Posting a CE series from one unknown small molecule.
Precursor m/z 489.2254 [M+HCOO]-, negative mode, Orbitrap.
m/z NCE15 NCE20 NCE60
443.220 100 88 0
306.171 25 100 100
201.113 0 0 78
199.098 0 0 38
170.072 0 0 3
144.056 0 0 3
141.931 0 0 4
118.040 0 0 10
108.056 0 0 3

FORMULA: C25H28N6O2
CLASS: Organoheterocyclic compounds > Piperidines
SMILES: c1(C)noc(C)c1CC(=O)N1CCCC2(C1)Nc1cccnc1N=C2NCc1ccccc1
